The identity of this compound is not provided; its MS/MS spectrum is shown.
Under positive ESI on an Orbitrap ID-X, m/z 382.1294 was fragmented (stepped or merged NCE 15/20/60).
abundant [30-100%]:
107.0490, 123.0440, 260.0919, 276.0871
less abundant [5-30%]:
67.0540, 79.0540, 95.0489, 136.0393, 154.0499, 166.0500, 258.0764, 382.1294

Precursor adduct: [M+H]+. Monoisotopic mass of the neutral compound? 381.1212. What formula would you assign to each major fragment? 276.0871 C14H14NO5+; 260.0919 C14H14NO4+; 166.0500 C8H8NO3+; 154.0499 C7H8NO3+; 136.0393 C7H6NO2+; 123.0440 C7H7O2+; 107.0490 C7H7O+; 95.0489 C6H7O+. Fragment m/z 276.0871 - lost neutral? C7H6O. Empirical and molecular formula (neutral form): C21H19NO6. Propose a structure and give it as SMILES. c1cccc(O)c1CN(Cc1cc(O)ccc1O)c1ccc(O)c(C(=O)O)c1. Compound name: Lavendustin A.
